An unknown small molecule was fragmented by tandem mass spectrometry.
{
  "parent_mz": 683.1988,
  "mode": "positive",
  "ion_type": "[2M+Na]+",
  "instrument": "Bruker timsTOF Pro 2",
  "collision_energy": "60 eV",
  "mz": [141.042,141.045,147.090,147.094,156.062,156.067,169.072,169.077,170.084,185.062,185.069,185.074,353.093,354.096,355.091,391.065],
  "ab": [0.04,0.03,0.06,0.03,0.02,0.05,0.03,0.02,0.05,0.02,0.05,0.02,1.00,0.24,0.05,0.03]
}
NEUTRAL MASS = 330.1038
FORMULA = C17H18N2O3S
RDBE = 10
SMILES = O=S(=O)(c1ccc2c(c1)CCO2)N(Cc1ccccn1)C1CC1
NAME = N-cyclopropyl-N-[(pyridin-2-yl)methyl]-2,3-dihydro-1-benzofuran-5-sulfonamide
